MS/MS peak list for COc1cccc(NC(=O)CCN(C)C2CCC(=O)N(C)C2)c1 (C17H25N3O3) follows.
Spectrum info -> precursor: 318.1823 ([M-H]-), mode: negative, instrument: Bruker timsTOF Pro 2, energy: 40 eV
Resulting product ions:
107.0376:23[C6H5NO-] 108.0451:7[C6H6NO-] 122.0610:44[C7H8NO-] 134.0248:100[C7H4NO2-] 160.0404:6[C9H6NO2-] 176.0717:25[C10H10NO2-] 191.0823:9[C10H11N2O2-] 318.1819:14[C17H24N3O3-]
